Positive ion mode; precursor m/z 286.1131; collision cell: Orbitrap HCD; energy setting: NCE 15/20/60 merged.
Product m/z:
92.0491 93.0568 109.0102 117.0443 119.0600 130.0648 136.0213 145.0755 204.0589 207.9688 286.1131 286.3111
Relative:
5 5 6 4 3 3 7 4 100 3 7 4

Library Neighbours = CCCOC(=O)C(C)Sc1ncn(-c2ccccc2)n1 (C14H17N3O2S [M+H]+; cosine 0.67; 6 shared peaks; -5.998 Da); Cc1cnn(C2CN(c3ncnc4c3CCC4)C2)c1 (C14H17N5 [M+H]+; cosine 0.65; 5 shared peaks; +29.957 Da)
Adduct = [M+H-H2O]+
Candidate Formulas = C15H23Cl2NO (+2.4 ppm), C19H14FN3 (-2.6 ppm), C14H17N5OS (+3.3 ppm), C10H22FNO6S (+4.0 ppm), C13H19ClFN3O2 (+4.6 ppm); 19 CHNOPSFCl formulas within 5 ppm
Formula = C14H17N5OS
Fragments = 204.0589 C10H10N3S+; 136.0213 C7H6NS+; 93.0568 C6H7N+
Groups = amide, aniline nitrogen, benzene ring, pyrazole
Smiles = Cc1cnn(CCC(=O)NNC(=S)Nc2ccccc2)c1
